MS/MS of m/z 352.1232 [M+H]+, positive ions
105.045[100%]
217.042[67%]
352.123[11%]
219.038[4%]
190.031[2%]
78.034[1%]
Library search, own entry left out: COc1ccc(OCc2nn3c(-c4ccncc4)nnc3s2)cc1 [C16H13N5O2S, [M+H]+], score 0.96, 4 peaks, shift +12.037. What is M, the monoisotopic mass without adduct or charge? 351.1154. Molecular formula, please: C18H17N5OS. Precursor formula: C18H18N5OS+. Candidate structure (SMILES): Cc1cc(C)c(OCc2nn3c(-c4ccncc4)nnc3s2)c(C)c1. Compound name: 4-{6-[(2,4,6-trimethylphenoxy)methyl]-[1,2,4]triazolo[3,4-b][1,3,4]thiadiazol-3-yl}pyridine. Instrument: Bruker timsTOF Pro 2. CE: stepped 20/40/60 eV. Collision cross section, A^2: 194.2.
